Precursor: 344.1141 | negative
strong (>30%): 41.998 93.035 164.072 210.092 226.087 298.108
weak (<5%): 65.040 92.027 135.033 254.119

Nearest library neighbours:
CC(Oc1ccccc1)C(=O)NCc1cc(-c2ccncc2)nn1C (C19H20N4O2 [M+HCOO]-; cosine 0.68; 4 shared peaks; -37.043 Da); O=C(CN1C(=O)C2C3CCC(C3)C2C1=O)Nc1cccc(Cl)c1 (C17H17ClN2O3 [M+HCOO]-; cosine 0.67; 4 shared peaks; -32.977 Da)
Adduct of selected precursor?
[M+HCOO]-
Exact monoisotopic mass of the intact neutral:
299.1158
Which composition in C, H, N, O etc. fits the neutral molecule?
C17H17NO4
Product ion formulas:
298.108 C17H16NO4-, 226.087 C14H12NO2-, 164.072 C9H10NO2-, 93.035 C6H5O-, 41.998 CNO-
Structure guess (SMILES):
CCOc1ccc(C(=O)NCc2cccc(C(=O)O)c2)cc1
Instrument:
Orbitrap ID-X, MSn scans merged into one pseudo-MS2
Which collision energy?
NCE 15/20/40/60 merged
